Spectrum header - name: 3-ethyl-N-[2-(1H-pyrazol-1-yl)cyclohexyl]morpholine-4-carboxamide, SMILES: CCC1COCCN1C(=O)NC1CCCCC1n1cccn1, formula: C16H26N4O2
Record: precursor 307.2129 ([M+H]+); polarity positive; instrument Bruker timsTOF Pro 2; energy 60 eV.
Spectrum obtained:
m/z = 149.1080 116.1069 81.0702 80.0496 79.0544 77.0390 70.0290 69.0450
INTENSITY = 0.05 0.08 1.00 0.09 0.62 0.13 0.08 0.26
CCS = 171.1
